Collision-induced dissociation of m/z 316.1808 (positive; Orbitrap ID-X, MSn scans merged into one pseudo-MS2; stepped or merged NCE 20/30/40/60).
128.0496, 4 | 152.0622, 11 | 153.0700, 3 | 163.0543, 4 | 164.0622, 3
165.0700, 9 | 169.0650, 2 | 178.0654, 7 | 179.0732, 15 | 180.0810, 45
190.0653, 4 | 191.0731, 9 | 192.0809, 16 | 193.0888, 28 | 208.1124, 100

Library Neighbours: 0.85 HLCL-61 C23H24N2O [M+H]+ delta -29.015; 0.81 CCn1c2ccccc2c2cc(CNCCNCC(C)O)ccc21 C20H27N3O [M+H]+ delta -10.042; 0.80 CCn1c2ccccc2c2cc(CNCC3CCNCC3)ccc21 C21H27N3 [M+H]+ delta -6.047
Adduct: [M+H]+
Neutral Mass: 315.1735
Formula: C21H21N3
Class: Organoheterocyclic compounds > Indoles and derivatives > Carbazoles
Groups: secondary amine; benzene ring; pyridine; indole
Smiles: CCn1c2ccccc2c2cc(CNCc3ccccn3)ccc21
Name: cmp-5
